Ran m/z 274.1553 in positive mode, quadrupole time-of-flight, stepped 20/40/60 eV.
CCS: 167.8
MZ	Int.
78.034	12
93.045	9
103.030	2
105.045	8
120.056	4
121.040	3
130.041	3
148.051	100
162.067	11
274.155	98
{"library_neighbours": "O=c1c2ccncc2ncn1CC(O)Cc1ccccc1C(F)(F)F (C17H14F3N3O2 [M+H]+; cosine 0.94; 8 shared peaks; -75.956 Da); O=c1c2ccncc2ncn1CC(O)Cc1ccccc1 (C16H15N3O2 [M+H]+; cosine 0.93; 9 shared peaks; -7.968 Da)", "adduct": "[M+H]+", "neutral_mass": "273.1477", "candidate_formulas": "C15H19N3O2 (+1.1 ppm), C8H19N9S (-1.4 ppm), C10H22F3N3S (-2.3 ppm), C10H20ClN7 (+4.2 ppm), C8H16FN9O (+6.7 ppm); 12 CHNOPSFCl formulas within 10 ppm", "formula": "C15H19N3O2", "fragments": "162.067 C8H8N3O+; 148.051 C7H6N3O+; 120.056 C6H6N3+", "rdbe": "8", "groups": "alcohol; pyridine; pyrimidine", "smiles": "CC1CCC(O)(Cn2cnc3cnccc3c2=O)CC1", "name": "3-[(1-hydroxy-4-methylcyclohexyl)methyl]-3H,4H-pyrido[3,4-d]pyrimidin-4-one"}
